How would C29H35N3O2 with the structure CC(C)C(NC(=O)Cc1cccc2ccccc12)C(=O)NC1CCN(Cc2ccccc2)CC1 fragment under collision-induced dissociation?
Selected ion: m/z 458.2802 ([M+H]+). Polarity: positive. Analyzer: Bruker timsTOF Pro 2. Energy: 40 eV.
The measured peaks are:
458.2807 ... 0.12 C29H36N3O2+
290.2230 ... 0.15 C17H28N3O+
240.1384 ... 0.31 C16H18NO+
201.1393 ... 0.04 C13H17N2+
191.1549 ... 0.32 C12H19N2+
174.1283 ... 1.00 C12H16N+
141.0701 ... 0.12 C11H9+
91.0544 ... 0.30 C7H7+
72.0805 ... 0.61 C4H10N+
Ion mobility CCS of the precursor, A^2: 208.6
